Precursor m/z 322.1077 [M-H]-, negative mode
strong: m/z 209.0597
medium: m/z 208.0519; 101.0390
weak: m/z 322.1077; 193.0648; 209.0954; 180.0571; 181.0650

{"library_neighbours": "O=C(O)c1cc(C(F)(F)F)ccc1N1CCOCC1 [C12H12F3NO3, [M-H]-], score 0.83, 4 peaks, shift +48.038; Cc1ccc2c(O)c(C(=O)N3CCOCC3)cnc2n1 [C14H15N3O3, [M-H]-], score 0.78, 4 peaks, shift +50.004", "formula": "C19H17NO4", "fragments": "209.0597 C14H9O2-; 208.0519 C14H8O2-", "class": "2-arylbenzofuran flavonoids", "smiles": "O=C(c1c(-c2ccccc2)oc2ccc(O)cc12)N1CCOCC1", "instrument": "Orbitrap ID-X", "collision_energy": "NCE 60"}
